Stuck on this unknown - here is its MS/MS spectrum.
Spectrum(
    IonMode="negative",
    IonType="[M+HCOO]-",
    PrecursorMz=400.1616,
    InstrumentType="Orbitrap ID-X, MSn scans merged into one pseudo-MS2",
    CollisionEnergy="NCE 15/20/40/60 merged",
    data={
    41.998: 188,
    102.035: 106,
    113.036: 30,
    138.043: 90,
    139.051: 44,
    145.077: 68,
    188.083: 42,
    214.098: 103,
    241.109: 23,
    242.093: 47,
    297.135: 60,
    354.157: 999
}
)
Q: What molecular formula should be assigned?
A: C18H21N5O3
Q: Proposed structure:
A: CN1C(=O)NC2(CCN(C(=O)c3cc(C#N)cc(N(C)C)c3)CC2)C1=O
